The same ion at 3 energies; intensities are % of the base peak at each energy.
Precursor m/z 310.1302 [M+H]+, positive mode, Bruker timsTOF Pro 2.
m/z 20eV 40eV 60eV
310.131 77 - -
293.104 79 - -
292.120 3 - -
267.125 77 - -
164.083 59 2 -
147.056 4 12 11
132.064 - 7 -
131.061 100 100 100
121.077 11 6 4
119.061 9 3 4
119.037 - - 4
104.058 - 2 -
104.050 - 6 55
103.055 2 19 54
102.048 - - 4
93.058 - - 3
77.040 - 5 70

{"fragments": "293.104 C16H13N4O2+, 267.125 C15H15N4O+, 164.083 C8H10N3O+, 147.056 C8H7N2O+, 131.061 C8H7N2+, 121.077 C7H9N2+, 104.050 C7H6N+, 77.040 C6H5+", "formula": "C16H15N5O2", "smiles": "O=C(Cn1ncc2ccccc21)Nc1cccc(NC(N)=O)c1"}
